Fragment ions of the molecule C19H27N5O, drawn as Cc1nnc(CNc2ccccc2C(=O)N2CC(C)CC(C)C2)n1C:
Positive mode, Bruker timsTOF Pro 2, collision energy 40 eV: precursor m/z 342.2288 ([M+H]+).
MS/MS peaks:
132.0452 100 C8H6NO+
229.1096 71 C12H13N4O+
134.0612 39 C8H8NO+
126.1289 28
98.0724 25 C4H8N3+
201.1137 11 C11H13N4+
110.0722 8 C5H8N3+
245.1657 7 C15H21N2O+
112.1132 4 C7H14N+
227.1557 3 C15H19N2+
114.1287 3 C7H16N+
77.0399 2 C6H5+
211.0986 2 C12H11N4+
170.0720 2 C10H8N3+
104.0505 2 C7H6N+
105.0345 2 C7H5O+
